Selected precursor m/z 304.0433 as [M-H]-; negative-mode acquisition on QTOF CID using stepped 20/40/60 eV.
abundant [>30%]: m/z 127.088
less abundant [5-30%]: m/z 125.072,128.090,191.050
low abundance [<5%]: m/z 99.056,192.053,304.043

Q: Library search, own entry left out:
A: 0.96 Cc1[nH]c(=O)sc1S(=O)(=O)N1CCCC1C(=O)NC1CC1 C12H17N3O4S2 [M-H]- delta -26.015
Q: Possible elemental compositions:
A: C10H15N3O4S2 (+0.6 ppm), C16H10F3NS (+6.5 ppm), C8H12FN7OS2 (-7.5 ppm); 64 CHNOPSFCl formulas within 10 ppm
Q: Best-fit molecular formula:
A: C10H15N3O4S2
Q: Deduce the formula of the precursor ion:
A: C10H14N3O4S2-
Q: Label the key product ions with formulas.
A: 191.050 C6H11N2O3S-, 127.088 C6H11N2O-, 125.072 C6H9N2O-, 99.056 C4H7N2O-
Q: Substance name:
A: N-methyl-1-[(4-methyl-2-oxo-2,3-dihydro-1,3-thiazol-5-yl)sulfonyl]pyrrolidine-2-carboxamide
Q: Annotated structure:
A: CNC(=O)C1CCCN1S(=O)(=O)c1sc(=O)[nH]c1C
